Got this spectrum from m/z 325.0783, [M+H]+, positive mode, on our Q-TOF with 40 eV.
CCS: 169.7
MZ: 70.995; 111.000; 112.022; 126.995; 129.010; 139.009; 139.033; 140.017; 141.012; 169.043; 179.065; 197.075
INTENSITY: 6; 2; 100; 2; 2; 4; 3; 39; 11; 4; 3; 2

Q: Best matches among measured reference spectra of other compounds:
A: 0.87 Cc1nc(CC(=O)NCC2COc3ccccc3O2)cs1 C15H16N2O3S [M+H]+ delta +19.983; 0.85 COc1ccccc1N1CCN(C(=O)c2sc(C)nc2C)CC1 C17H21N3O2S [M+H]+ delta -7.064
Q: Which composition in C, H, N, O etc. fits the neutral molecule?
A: C15H17ClN2O2S
Q: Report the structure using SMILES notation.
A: Cc1nc(CC(=O)NCC(C)Oc2ccc(Cl)cc2)cs1
Q: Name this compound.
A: N-[2-(4-chlorophenoxy)propyl]-2-(2-methyl-1,3-thiazol-4-yl)acetamide
